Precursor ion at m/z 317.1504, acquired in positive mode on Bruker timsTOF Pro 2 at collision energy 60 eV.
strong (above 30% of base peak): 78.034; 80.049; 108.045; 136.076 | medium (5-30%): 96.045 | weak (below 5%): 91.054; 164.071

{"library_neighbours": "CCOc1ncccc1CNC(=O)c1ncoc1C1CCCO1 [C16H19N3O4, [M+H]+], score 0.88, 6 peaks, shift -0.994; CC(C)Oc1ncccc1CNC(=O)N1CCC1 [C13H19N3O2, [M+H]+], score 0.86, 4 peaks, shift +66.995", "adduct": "[M+H]+", "formula": "C17H20N2O4", "smiles": "o1nc(C(=O)OCCCn2ccccc2=O)c2c1CCCCC2"}
